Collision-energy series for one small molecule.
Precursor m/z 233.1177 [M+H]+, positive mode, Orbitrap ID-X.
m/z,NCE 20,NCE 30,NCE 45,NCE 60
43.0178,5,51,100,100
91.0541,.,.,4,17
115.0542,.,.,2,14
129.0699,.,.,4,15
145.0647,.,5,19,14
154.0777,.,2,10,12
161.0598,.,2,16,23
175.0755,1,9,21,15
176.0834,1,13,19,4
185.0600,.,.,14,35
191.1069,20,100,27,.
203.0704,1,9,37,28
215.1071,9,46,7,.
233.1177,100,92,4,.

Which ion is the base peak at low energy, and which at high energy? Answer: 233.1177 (C14H17O3+) and 43.0178 (C2H3O+), respectively.
Fragmentation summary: 215.1071 C14H15O2+, 203.0704 C12H11O3+, 191.1069 C12H15O2+, 185.0600 C12H9O2+, 176.0834 C11H12O2+, 175.0755 C11H11O2+, 161.0598 C10H9O2+, 154.0777 C12H10+
What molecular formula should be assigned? C14H16O3
Assigned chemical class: Benzopyrans / 1-benzopyrans
Natural-product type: Terpenoids / Meroterpenoids / Merohemiterpenoids
What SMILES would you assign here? COc1cc2c(cc1C(C)=O)C=CC(C)(C)O2
Best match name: Encecalin
In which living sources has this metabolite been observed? Encelia farinosa, Tithonia diversifolia, Helianthella quinquenervis and 14 more
